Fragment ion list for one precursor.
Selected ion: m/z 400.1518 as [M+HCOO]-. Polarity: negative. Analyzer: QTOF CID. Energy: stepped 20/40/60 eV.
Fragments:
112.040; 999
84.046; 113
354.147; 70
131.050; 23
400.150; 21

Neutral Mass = 355.1532
Precursor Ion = C20H22N3O6-
Fragments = 354.147 C19H20N3O4-, 112.040 C5H6NO2-, 84.046 C4H6NO-
Neutral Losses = CH2O2 (formic acid from the adduct) to 354.147
Formula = C19H21N3O4
Rdbe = 11
Groups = amide, lactam, benzene ring, furan
Smiles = CNC(=O)C1CC(=O)N(C2CN(C(=O)c3cc4cc(C)ccc4o3)C2)C1
